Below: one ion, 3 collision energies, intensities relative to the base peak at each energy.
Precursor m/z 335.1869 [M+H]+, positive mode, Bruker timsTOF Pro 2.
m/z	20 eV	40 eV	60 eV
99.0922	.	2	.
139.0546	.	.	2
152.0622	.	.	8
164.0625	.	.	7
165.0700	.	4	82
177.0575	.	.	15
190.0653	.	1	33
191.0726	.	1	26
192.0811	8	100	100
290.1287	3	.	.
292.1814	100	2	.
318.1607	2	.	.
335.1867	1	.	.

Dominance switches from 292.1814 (C19H22N3+) to 192.0811 (C14H10N+) across the collision energy range.
- Exercise: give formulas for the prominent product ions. 292.1814 C19H22N3+; 192.0811 C14H10N+; 191.0726 C14H9N+; 190.0653 C14H8N+; 177.0575 C13H7N+; 165.0700 C13H9+
- What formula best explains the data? C20H22N4O
- Translate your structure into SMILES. N#Cc1ccccc1-c1ccc(CN2CCCN(C(N)=O)CC2)cc1
